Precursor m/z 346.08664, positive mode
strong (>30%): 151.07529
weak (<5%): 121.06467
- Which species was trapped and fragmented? [M+H]+
- exact_mass_neutral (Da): 345.0783
- Formulas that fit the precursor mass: C9H12F5N7S (-0.4 ppm), C15H13FN5O2P (+0.8 ppm), C15H20ClNO4S (-2.3 ppm), C16H15N3O4S (+3.0 ppm), C8H20ClN7O2S2 (-4.3 ppm); 45 CHNOPSFCl formulas within 5 ppm
- Formula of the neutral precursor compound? C16H15N3O4S
- Annotated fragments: 151.07529 C9H11O2+
- Which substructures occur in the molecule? carboxylic acid, methoxy, benzene ring, thiophene, pyrimidine
- Best-matching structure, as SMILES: c1(CNc2ncnc3c(C(=O)O)csc23)ccc(OC)cc1OC
- Which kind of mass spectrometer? Orbitrap ID-X
- Which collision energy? NCE 30%
